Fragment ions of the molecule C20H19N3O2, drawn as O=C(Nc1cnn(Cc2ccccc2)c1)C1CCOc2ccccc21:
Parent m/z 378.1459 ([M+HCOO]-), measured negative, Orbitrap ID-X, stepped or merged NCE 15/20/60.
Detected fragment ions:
332.1403  100.0 C20H18N3O2-
159.0444  10.9 C10H7O2-
133.0652  36.3 C9H9O-
131.0495  3.8
108.0199  2.5 C4H2N3O-
81.0326  11.7 C3H3N3-
44.9977  28.2
